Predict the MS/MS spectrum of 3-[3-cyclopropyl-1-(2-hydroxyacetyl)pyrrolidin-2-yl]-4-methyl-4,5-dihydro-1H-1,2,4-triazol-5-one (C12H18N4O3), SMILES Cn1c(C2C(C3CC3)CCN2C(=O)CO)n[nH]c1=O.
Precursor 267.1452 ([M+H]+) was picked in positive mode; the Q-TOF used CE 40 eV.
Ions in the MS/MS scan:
# Product m/z | INTENSITY
68.051 | 0.03
77.039 | 0.02
79.055 | 0.02
81.071 | 0.06
91.055 | 0.03
93.071 | 0.05
100.051 | 0.20
110.097 | 1.00
112.051 | 0.08
164.082 | 0.03
168.102 | 0.03
176.083 | 0.02
180.114 | 0.03
192.114 | 0.04
